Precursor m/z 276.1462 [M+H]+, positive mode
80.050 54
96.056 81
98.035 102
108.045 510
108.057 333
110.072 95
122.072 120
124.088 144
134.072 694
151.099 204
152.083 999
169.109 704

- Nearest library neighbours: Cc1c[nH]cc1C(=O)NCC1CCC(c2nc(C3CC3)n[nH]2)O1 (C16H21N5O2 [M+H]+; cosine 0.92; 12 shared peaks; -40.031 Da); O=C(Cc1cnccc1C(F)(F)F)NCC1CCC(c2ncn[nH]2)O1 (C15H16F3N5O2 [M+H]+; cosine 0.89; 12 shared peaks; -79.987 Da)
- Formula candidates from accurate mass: C13H17N5O2 (+2.5 ppm), C13H25NOS2 (+4.2 ppm), C8H17F4N5O (+7.3 ppm), C12H21NO6 (+7.4 ppm); 12 CHNOPSFCl formulas within 10 ppm
- Formula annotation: C13H17N5O2
- What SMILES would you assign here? Cc1cc[nH]c1C(=O)NCC1CCC(c2ncn[nH]2)O1
- MS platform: Bruker timsTOF Pro 2
- Energy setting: 40 eV
- Collision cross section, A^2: 164.0
